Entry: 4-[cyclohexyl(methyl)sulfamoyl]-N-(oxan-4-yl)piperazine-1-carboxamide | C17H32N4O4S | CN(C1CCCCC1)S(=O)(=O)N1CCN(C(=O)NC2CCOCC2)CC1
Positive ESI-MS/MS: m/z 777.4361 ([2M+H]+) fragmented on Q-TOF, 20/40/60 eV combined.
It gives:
264.162/6
262.158/100 "C11H24N3O2S+"
149.038/6 "C4H9N2O2S+"
114.129/7 "C7H16N+"
87.090/7 "C4H11N2+"
CCS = 280.9
